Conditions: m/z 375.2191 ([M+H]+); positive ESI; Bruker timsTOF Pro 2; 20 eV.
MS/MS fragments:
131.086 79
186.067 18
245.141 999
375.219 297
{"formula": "C23H26N4O", "smiles": "CCCN(C(=O)c1nc(C)n(-c2ccccc2)n1)C1CCc2ccccc2C1"}
